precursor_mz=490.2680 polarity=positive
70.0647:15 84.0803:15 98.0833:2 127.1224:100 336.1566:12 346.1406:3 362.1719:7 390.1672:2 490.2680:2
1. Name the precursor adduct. [M+H]+
2. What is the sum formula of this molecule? C25H31N9O2
3. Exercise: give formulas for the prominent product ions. 127.1224 C7H15N2+; 84.0803 C5H10N+; 70.0647 C4H8N+
4. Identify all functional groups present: amide, methoxy, tertiary amine, benzene ring, indole, piperazine, pyrazole
5. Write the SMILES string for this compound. COc1nn(C)cc1Nc1nccc(-c2c[nH]c3c(NC(=O)C(C)N4CCN(C)CC4)cccc23)n1
6. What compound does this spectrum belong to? golidocitinib
7. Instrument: Orbitrap ID-X
8. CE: NCE 45%
